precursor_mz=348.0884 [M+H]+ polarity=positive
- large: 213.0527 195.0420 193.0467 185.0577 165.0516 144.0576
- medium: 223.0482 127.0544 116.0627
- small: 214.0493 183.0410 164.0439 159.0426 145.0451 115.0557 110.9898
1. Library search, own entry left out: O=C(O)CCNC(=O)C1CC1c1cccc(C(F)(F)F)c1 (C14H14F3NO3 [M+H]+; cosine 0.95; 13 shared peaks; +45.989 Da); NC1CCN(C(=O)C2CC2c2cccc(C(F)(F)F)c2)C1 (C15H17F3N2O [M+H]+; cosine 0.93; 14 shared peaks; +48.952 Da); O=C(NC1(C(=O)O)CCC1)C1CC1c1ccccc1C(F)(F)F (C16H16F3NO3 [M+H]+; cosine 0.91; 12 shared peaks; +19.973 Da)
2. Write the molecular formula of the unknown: C15H16F3NO3S
3. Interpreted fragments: 213.0527 C11H8F3O+, 195.0420 C11H6F3+, 165.0516 C10H7F2+
4. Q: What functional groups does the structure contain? amide, sulfone, benzene ring, trifluoromethyl
5. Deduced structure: O=C(NC1CCS(=O)(=O)C1)C1CC1c1cccc(C(F)(F)F)c1
6. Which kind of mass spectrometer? Bruker timsTOF Pro 2
7. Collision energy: 40 eV
8. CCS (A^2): 183.7
